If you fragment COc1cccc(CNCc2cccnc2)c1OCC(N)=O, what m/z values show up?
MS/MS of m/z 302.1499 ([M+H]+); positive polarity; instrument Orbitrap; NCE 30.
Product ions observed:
Ion m/z	Rel. Int.	Annotation
109.0757	5	C6H9N2+
137.0594	100	C8H9O2+
149.0593	3	C9H9O2+
166.0860	11	C9H12NO2+
194.0808	7	C10H12NO3+
209.0918	5	C10H13N2O3+
